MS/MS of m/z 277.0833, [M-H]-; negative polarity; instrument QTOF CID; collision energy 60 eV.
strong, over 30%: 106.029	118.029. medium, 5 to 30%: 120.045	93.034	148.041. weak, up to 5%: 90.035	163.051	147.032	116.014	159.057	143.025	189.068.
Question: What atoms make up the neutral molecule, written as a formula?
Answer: C13H14N2O5
Question: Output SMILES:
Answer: O=C(O)CCCNC(=O)c1ccc2c(c1)OCC(=O)N2
